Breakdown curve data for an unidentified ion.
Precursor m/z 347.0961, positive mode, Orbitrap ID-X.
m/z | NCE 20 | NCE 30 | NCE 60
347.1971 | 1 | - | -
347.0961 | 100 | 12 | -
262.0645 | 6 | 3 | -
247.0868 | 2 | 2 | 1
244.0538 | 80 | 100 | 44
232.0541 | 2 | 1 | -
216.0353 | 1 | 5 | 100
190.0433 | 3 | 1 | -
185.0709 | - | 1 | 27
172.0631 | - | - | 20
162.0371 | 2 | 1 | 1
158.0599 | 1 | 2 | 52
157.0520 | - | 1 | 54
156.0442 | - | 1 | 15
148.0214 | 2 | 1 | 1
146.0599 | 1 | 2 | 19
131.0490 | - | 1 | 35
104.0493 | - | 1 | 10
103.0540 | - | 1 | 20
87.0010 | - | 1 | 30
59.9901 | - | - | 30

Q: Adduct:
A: [M+H]+
Q: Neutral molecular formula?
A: C19H14N4OS
Q: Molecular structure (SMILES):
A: Cc1c(-c2nnc3n2N=C(c2ccccc2)CS3)oc2ccccc12
